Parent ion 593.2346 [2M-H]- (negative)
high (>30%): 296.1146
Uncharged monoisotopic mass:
297.1212
Molecular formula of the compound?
C14H19NO6
MS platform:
Bruker timsTOF Pro 2
Collision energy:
20 eV
Collision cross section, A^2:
235.8
